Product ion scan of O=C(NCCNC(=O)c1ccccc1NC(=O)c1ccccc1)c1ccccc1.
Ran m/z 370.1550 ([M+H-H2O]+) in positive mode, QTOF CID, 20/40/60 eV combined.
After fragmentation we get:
77.0390: 11.6 <C6H5+>
92.0503: 2.2 <C6H6N+>
104.0501: 4.0 <C7H6N+>
105.0343: 47.1 <C7H5O+>
120.0446: 3.2 <C7H6NO+>
148.0766: 100.0 <C9H10NO+>
180.0808: 2.5 <C13H10N+>
205.0766: 3.4 <C14H9N2+>
223.0870: 92.2 <C14H11N2O+>
370.1547: 11.1 <C23H20N3O2+>
